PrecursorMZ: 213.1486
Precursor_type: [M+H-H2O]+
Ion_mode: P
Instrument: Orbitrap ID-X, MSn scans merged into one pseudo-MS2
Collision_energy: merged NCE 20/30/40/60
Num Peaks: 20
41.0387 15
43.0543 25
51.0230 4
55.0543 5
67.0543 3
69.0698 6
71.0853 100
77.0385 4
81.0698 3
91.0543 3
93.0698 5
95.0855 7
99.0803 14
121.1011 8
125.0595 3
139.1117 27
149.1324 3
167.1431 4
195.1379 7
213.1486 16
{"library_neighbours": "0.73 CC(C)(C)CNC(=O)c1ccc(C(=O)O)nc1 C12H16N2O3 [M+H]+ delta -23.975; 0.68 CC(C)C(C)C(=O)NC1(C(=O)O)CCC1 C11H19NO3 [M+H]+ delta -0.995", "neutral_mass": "230.1518", "candidate_formulas": "C12H22O4 (+0.3 ppm)", "formula": "C12H22O4", "groups": "carboxylic acid, alcohol", "smiles": "CC(C(O)CC)C1CCC(C(C)C(=O)O)O1"}
